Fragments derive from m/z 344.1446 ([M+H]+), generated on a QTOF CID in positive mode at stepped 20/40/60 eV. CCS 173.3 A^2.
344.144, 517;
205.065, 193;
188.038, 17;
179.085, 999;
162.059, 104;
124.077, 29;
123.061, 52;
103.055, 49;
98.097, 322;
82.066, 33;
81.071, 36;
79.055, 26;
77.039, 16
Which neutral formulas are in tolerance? C15H22FN3O3S (+2.1 ppm), C17H20F3NO3 (-6.4 ppm), C12H26FN3O3S2 (-7.7 ppm); 60 CHNOPSFCl formulas within 10 ppm
Deduce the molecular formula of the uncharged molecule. C15H22FN3O3S
Translate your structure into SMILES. NS(=O)(=O)CC1CCN(C(=O)NCCc2ccccc2F)CC1
